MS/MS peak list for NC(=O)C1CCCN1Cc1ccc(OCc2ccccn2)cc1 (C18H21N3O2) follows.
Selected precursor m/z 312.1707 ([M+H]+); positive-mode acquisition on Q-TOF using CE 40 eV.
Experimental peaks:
92.050,100%
198.090,9%
183.068,6%
117.059,4%
70.066,3%
65.038,3%
153.071,2%
198.100,2%
Ion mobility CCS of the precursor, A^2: 166.9
